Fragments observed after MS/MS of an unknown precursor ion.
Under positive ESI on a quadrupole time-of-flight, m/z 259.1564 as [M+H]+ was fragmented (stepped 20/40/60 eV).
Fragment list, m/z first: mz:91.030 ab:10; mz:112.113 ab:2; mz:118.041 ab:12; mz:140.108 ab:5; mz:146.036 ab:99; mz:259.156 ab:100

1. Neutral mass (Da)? 258.1481
2. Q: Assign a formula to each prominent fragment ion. 146.036 C7H4N3O+, 140.108 C8H14NO+, 118.041 C6H4N3+
3. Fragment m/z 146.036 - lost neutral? C7H15N
4. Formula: C14H18N4O
5. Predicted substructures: amide; pyrrolidine; pyrazole; pyrimidine
6. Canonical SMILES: CCCC1CCN(C(=O)c2cc3ncccn3n2)C1
